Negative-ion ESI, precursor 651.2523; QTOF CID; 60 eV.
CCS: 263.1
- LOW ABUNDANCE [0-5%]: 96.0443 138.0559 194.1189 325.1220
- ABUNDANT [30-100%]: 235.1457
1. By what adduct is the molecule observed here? [2M-H]-
2. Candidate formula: C15H22N2O4S
3. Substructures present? carboxylic acid; amide; lactam; thioether
4. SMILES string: O=C(NC1(C(=O)O)CCSC1)C1CC(=O)N(C2CCCC2)C1
